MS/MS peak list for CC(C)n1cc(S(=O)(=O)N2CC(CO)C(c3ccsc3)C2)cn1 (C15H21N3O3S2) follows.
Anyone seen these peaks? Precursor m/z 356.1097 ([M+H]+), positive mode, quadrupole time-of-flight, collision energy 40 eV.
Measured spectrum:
97.012/110 "C5H5S+"; 115.055/83; 123.027/123 "C7H7S+"; 130.992/1000 "C3H3N2O2S+"; 134.019/43 "C8H6S+"; 135.027/36 "C8H7S+"; 137.043/124 "C8H9S+"; 149.043/60 "C9H9S+"; 164.053/38 "C9H10NS+"; 165.061/34 "C9H11NS+"; 166.070/57 "C9H12NS+"; 173.039/709
CCS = 181.8
